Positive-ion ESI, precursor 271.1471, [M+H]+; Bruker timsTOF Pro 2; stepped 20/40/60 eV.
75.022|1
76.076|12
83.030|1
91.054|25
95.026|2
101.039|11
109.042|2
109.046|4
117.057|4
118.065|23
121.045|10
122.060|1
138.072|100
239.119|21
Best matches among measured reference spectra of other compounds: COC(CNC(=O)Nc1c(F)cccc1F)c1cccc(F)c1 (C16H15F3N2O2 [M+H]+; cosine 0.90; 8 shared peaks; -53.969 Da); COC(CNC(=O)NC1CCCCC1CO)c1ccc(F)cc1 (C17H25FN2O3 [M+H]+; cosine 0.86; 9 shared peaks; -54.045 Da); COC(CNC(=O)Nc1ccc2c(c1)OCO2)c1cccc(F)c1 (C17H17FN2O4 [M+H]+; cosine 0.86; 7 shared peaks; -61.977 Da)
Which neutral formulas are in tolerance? C10H20F2N2O4 (+2.6 ppm), C13H19F5 (-3.2 ppm), C8H17F3N6O (-6.6 ppm), C13H19FN2O3 (+6.9 ppm); 18 CHNOPSFCl formulas within 10 ppm
Deduce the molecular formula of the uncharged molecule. C13H19FN2O3
Functional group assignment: alcohol, methoxy, urea, benzene ring, aryl fluoride
Putative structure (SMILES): COC(CNC(=O)NC(C)CO)c1ccc(F)cc1
Putative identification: 1-[2-(4-fluorophenyl)-2-methoxyethyl]-3-(1-hydroxypropan-2-yl)urea
